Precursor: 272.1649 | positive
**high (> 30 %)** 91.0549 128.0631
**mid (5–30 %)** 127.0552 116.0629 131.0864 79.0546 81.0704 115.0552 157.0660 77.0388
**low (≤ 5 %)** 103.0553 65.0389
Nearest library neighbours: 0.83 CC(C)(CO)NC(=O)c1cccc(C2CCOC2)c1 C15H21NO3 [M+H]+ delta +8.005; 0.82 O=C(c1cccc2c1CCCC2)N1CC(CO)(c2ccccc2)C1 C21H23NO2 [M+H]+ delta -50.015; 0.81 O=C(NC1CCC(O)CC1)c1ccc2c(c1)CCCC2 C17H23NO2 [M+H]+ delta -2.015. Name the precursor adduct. [M+H]+. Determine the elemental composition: C17H21NO2. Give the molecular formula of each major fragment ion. 131.0864 C10H11+, 128.0631 C10H8+, 127.0552 C10H7+, 116.0629 C9H8+, 115.0552 C9H7+, 91.0549 C7H7+, 81.0704 C6H9+, 79.0546 C6H7+. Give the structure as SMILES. O=C(NC1CCC(O)CC1)c1ccc2c(c1)CCC=C2. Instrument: Bruker timsTOF Pro 2. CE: 60 eV. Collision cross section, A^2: 171.0.
